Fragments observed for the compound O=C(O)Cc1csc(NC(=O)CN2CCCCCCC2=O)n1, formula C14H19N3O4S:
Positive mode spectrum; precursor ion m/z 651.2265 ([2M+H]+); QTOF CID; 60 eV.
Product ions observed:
# above 30% of base peak
168.1024
# 5-30%
112.1118 140.1083
